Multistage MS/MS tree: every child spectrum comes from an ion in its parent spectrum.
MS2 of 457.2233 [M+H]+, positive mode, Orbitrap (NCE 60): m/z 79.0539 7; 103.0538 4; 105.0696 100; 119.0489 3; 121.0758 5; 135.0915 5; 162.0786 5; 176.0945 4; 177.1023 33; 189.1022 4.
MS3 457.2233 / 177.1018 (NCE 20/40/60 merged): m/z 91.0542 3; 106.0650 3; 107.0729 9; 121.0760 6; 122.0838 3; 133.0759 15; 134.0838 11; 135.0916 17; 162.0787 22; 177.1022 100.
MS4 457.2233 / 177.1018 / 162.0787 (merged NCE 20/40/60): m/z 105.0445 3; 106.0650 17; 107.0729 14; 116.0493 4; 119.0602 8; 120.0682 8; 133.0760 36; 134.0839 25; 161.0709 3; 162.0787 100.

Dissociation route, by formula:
C27H29N4O3+, minus C17H16N2O2 gives C10H13N2O+, minus CH3 gives C9H10N2O+
FORMULA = C27H28N4O3
SMILES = Cc1ccc(CNC(=O)c2cccc(CNC(=O)Nc3ccc4c(c3)CCC(=O)N4C)c2)cc1
